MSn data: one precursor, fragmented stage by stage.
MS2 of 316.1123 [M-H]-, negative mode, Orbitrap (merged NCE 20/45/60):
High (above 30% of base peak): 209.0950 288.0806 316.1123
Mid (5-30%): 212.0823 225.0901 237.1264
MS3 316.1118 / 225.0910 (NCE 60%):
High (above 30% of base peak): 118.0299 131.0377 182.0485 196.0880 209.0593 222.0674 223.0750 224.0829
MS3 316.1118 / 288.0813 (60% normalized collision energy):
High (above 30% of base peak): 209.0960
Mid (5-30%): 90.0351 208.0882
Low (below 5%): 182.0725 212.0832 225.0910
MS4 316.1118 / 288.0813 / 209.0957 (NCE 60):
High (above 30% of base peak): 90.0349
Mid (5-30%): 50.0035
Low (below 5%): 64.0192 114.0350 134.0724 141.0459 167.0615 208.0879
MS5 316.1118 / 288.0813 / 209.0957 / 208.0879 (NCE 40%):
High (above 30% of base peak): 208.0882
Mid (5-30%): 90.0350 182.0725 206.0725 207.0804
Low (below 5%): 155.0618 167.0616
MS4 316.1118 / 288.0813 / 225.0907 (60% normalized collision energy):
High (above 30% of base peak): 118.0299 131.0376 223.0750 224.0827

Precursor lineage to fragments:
C16H18N3O2S-, minus C2H4 gives C14H14N3O2S-, minus CH3O2S gives C13H11N3-, minus H gives C13H10N3-
Neutral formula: C16H19N3O2S. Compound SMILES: Cc1nc(Nc2ccc(S(C)(=O)=O)cc2)cc(C2CCC2)n1.
